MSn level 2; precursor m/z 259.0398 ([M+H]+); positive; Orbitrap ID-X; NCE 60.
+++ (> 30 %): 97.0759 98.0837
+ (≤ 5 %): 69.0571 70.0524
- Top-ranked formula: C11H12Cl2N2O
- Proposed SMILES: CC(Oc1c(Cl)cccc1Cl)C1=NCCN1
- Annotated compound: Lofexidine
